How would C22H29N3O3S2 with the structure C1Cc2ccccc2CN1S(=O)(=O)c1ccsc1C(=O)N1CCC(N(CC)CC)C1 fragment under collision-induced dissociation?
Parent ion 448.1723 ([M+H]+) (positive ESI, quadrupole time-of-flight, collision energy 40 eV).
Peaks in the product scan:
strong (>30%): 287.053 306.026 315.083
medium (5-30%): 97.077 112.113 126.128 132.082 174.953 241.995 244.011 420.142 448.173
